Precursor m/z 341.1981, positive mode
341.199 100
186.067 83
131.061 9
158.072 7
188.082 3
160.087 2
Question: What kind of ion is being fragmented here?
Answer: [M+H]+
Question: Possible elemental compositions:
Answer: C17H29N2O3P (-2.2 ppm), C19H24N4O2 (+2.6 ppm), C9H25FN10OS (-2.7 ppm), C18H29ClN2O2 (-2.7 ppm), C18H28O6 (+6.6 ppm); 37 CHNOPSFCl formulas within 10 ppm
Question: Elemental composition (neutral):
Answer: C19H24N4O2
Question: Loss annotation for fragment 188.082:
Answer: C9H15NO
Question: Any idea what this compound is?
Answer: N-methyl-7-{2-oxa-8-azaspiro[5.5]undecane-8-carbonyl}quinazolin-4-amine
Question: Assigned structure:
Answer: CNc1ncnc2cc(C(=O)N3CCCC4(CCCOC4)C3)ccc12
Question: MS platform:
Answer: Bruker timsTOF Pro 2
Question: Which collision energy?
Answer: 40 eV
Question: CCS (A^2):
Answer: 182.3
